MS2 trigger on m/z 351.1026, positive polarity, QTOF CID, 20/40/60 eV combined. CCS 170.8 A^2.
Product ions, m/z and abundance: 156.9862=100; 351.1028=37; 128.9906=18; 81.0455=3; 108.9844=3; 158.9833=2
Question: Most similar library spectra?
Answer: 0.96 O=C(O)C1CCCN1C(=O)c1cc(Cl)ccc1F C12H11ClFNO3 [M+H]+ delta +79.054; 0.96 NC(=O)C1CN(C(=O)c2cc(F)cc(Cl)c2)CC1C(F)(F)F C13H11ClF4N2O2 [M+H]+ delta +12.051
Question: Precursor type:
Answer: [M+H]+
Question: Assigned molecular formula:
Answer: C16H16ClFN4O2
Question: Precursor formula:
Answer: C16H17ClFN4O2+
Question: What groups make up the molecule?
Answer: amide, benzene ring, piperazine, pyrazole, aryl fluoride, aryl chloride
Question: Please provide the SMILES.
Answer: O=C(Cn1cccn1)N1CCN(C(=O)c2ccc(F)cc2Cl)CC1
